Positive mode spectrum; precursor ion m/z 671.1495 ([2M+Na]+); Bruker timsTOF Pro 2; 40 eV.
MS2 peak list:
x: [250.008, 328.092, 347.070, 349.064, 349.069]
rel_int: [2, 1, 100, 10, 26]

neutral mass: 324.0812
formula: C14H17ClN4OS
precursor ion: C28H34Cl2N8NaO2S2+
fragments: 347.070 C14H17ClN4NaOS+
